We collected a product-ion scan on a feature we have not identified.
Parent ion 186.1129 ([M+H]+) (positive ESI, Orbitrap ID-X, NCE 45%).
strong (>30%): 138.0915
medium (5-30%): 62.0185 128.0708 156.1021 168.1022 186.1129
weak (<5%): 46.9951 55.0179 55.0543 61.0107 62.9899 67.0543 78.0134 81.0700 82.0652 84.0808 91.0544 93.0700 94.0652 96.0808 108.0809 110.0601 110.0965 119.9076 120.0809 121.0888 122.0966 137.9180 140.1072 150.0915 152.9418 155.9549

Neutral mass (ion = [M+H]+): 186.1129 - 1.0073 = 185.1056 Da.
Which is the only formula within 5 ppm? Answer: C9H15NO3 (+2.3 ppm, RDBE 3).
Reading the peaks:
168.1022 C9H14NO2+, loss of water (H2O)
156.1021 C8H14NO2+, loss of formaldehyde (CH2O)
138.0915 C8H12NO+, loss of CH4O2
128.0708 C6H10NO2+, loss of C3H6O
110.0601 C6H8NO+, loss of C3H8O2
Fragment-to-structure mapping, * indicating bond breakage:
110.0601 *C(=O)C1CCN(*)CC1
Here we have prima-1, C9H15NO3, whose SMILES is O=C1C2CCN(CC2)C1(CO)CO.
